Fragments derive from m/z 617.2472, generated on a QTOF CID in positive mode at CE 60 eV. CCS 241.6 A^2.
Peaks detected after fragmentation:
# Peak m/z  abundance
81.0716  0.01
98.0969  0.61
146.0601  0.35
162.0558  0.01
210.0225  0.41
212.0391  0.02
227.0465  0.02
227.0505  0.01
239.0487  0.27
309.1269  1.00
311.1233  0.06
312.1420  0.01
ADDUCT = [2M+H]+
NEUTRAL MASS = 308.1195
PRECURSOR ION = C30H41N4O6S2+
FRAGMENTS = 309.1269 C15H21N2O3S+, 239.0487 C10H11N2O3S+, 210.0225 C9H8NO3S+, 146.0601 C9H8NO+, 98.0969 C6H12N+
FORMULA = C15H20N2O3S
RDBE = 7
GROUPS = lactam, sulfonamide, benzene ring, pyrrolidine
SMILES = CC1(C)CCN(S(=O)(=O)c2ccc3c(c2)C(=O)NCC3)C1
